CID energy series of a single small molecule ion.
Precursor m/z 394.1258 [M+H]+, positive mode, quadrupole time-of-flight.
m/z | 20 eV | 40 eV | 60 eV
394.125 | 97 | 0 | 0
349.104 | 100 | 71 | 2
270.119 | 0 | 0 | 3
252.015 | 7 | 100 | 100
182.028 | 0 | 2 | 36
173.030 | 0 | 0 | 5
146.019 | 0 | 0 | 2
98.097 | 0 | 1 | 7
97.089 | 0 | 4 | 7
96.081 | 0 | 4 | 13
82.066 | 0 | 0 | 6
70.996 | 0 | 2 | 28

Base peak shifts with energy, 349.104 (C17H21N2O2S2+) first, then 252.015 (C11H10NO2S2+) at the top of the ramp.
1. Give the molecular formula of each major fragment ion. 349.104 C17H21N2O2S2+; 252.015 C11H10NO2S2+; 96.081 C6H10N+
2. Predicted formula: C18H23N3O3S2
3. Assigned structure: CC1(C(N)=O)CCCCN1Cc1csc(-c2ccc(S(C)(=O)=O)cc2)n1
4. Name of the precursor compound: 1-{[2-(4-methanesulfonylphenyl)-1,3-thiazol-4-yl]methyl}-2-methylpiperidine-2-carboxamide
